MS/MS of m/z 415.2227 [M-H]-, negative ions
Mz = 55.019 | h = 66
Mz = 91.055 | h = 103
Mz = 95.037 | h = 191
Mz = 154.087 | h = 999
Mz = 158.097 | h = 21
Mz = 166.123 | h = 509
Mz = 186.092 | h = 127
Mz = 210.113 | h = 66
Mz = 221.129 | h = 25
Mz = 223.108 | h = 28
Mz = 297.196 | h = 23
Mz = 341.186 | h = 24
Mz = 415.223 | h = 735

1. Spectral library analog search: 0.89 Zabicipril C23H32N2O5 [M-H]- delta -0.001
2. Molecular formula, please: C23H32N2O5
3. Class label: Amino acids, peptides, and analogues
4. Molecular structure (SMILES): C(=O)(O)C1CC2CCCC2N1C(=O)C(C)NC(CCc1ccccc1)C(=O)OCC
5. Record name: Ramipril (Altace)
6. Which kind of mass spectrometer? Orbitrap ID-X, MSn scans merged into one pseudo-MS2
7. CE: merged NCE 20/30/40/60
